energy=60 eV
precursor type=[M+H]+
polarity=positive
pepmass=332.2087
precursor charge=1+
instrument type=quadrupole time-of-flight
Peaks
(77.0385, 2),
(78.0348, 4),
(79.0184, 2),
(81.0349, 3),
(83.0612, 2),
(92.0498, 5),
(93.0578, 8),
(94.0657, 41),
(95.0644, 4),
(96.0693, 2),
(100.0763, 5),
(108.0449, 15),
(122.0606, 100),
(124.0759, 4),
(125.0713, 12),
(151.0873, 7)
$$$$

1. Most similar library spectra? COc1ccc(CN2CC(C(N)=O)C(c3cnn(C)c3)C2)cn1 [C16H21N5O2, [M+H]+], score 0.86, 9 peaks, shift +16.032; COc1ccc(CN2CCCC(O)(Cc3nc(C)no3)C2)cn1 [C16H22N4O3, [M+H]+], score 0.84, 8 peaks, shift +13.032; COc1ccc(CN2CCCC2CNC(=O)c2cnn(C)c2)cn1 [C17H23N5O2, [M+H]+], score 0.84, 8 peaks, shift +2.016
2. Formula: C17H25N5O2
3. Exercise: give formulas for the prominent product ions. 122.0606 C7H8NO+; 108.0449 C6H6NO+; 94.0657 C6H8N+
4. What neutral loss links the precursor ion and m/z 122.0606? C10H18N4O
5. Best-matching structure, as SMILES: COc1ccc(CNCC2OCCN(C)C2c2ccnn2C)cn1
